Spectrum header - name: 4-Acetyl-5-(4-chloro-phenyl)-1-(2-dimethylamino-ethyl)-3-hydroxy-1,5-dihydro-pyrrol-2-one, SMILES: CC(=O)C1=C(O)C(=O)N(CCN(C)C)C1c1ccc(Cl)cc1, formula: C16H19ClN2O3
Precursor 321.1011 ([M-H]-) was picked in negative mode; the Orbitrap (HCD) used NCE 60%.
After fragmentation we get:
Major (over 30%):
164.0026 [C9H5ClO-] 165.0103 179.0257 233.9954 [C11H5ClNO3-] 151.0311 [C9H8Cl-] 146.9603
Moderate (5 to 30%):
137.0158 [C8H6Cl-]
